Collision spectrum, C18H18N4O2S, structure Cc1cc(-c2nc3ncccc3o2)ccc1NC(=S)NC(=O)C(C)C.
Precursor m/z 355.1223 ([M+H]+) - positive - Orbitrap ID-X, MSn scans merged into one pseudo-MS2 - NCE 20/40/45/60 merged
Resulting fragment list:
56.0494 = 5;
66.0337 = 13;
93.0208 = 4;
94.0286 = 12;
182.0746 = 8;
194.0746 = 5;
206.0746 = 4;
208.0903 = 7;
210.0788 = 7;
235.1013 = 7;
268.0539 = 100;
355.1252 = 30
